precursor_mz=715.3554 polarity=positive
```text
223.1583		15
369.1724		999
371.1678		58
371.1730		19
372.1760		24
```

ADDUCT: [2M+Na]+
FORMULA: C18H26N4OS
FRAGMENTS: 369.1724 C18H26N4NaOS+
SMILES: CCc1ccsc1C(=O)N1CCCN(Cc2nccn2CC)CC1
NAME: 1-[(1-ethyl-1H-imidazol-2-yl)methyl]-4-(3-ethylthiophene-2-carbonyl)-1,4-diazepane
INSTRUMENT: Bruker timsTOF Pro 2
COLLISION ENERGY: 60 eV
CCS: 257.8
